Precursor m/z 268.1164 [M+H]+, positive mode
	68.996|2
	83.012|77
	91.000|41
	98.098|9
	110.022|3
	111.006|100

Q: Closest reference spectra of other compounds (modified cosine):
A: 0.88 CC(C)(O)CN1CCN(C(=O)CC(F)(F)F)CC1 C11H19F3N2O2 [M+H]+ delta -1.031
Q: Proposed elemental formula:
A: C11H16F3NO3
Q: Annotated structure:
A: COC(=O)C(C)N(C(=O)CC(F)(F)F)C1CCC1
Q: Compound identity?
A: methyl 2-(N-cyclobutyl-3,3,3-trifluoropropanamido)propanoate
Q: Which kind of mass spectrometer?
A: Bruker timsTOF Pro 2
Q: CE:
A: 60 eV
Q: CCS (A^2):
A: 150.2
